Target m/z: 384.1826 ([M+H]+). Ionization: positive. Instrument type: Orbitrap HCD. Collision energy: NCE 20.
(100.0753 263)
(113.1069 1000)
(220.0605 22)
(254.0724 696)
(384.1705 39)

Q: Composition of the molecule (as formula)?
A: C20H22FN5O2
Q: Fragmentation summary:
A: 254.0724 C14H9FN3O+, 113.1069 C6H13N2+, 100.0753 C5H10NO+
Q: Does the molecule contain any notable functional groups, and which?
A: amide, benzene ring, pyrazole, aryl fluoride
Q: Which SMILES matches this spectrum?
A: c1cccn1-c1c(C(=O)N(C)CCCC(=O)NC)cnn1-c1ccccc1F
